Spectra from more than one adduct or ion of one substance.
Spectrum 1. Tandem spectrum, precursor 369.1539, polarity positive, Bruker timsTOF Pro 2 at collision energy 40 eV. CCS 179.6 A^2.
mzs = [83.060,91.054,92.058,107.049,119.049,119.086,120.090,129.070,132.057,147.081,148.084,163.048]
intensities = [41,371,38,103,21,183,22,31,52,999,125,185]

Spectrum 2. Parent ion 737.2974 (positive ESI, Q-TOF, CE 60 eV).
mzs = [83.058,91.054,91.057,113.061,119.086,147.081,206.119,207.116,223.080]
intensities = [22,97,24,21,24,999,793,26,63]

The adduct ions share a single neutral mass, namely 368.1466 from 369.1539 as [M+H]+, 368.1451 from 737.2974 as [2M+H]+.
1. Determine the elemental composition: C17H19F3N4O2
2. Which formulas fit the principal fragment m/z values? from the [2M+H]+ precursor, 223.080 C7H10F3N4O+; 147.081 C10H11O+; 91.054 C7H7+
3. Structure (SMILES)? Cn1cc(C(NC(=O)NC2CCCOc3ccccc32)C(F)(F)F)cn1
